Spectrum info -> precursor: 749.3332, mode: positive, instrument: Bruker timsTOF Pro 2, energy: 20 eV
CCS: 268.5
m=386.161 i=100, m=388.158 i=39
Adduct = [2M+Na]+
Formula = C19H26ClN3O2
Precursor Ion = C38H52Cl2N6NaO4+
